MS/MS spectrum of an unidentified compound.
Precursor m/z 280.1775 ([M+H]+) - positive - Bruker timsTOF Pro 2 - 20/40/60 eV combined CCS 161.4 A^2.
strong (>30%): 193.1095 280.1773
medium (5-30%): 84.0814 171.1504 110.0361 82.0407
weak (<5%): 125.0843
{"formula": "C13H21N5O2", "smiles": "O=C(Cc1nc[nH]n1)N1CCCC1CN1CCOCC1"}
